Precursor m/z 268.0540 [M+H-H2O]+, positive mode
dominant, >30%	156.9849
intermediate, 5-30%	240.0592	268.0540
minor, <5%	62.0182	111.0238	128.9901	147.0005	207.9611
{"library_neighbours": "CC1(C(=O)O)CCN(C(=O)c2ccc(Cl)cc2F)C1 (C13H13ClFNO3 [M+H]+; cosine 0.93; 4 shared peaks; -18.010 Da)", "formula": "C13H13ClFNO3", "fragments": "240.0592 C12H12ClFNO+; 156.9849 C7H3ClFO+", "smiles": "O=C(O)C1CCCN(C(=O)c2cc(Cl)ccc2F)C1", "instrument": "Orbitrap ID-X", "collision_energy": "merged NCE 20/30/60"}
